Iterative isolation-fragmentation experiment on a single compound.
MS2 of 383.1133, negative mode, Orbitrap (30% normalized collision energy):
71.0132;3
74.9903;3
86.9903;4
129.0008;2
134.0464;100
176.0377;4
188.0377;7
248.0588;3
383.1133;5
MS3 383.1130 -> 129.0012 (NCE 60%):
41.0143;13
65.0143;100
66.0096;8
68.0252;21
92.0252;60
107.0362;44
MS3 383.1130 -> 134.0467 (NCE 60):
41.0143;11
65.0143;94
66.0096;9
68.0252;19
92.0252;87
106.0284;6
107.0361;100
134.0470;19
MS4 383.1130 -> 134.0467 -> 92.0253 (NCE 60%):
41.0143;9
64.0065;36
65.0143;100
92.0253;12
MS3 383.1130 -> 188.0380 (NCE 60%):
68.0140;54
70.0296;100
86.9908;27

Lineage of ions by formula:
C14H19N6O5S- -(C9H14N6O3)-> C5H5O2S-
C14H19N6O5S- -(C9H15NO5S)-> C5H4N5- -(CH2N2)-> C4H2N3-
C14H19N6O5S- -(C7H9N5O2)-> C7H10NO3S-
ADDUCT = [M-H]-
FORMULA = C14H20N6O5S
NP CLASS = Carbohydrates / Nucleosides / Purine nucleos(t)ides
SMILES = Nc1ncnc2c1ncn2C1OC(CSCCC(N)C(=O)O)C(O)C1O
NAME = S-adenosylhomocysteine
REPORTED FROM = Homo sapiens, Arabidopsis thaliana
